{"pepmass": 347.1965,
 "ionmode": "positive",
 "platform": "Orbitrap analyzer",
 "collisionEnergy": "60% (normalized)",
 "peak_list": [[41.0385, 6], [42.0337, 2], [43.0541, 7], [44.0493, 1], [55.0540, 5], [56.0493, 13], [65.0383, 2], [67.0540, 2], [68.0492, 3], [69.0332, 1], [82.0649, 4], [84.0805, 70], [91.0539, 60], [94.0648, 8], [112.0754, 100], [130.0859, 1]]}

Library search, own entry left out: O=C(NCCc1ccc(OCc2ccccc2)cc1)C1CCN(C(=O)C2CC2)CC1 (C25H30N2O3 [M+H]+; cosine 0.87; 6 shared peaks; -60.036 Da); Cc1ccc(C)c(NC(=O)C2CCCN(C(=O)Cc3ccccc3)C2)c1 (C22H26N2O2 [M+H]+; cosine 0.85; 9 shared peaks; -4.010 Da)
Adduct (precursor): [M+H]+
Candidate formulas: C19H26N2O4 (-0.1 ppm), C11H28ClFN6O3 (-0.9 ppm), C16H27FN2O5 (-3.4 ppm), C9H28Cl2N10 (+4.8 ppm); 23 CHNOPSFCl formulas within 5 ppm
Provide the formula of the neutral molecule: C19H26N2O4
Label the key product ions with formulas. 112.0754 C6H10NO+, 94.0648 C6H8N+, 91.0539 C7H7+, 84.0805 C5H10N+, 56.0493 C3H6N+
Structure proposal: CC(C)C(=O)N1CCC(C(=O)N(CC(=O)O)Cc2ccccc2)CC1
